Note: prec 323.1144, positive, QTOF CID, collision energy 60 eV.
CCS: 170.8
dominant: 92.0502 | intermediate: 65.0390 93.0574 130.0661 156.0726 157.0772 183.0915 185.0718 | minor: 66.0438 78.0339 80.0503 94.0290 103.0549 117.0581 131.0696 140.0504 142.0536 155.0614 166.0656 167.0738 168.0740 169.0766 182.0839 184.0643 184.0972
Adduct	[M+H]+
Neutral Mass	322.1066
Fragments	157.0772 C10H9N2+; 92.0502 C6H6N+; 65.0390 C5H5+
Formula	C17H14N4O3
Groups	amide, nitro, benzene ring, pyridine
Smiles	O=C(Nc1cccc([N+](=O)[O-])c1)c1cccn1Cc1cccnc1
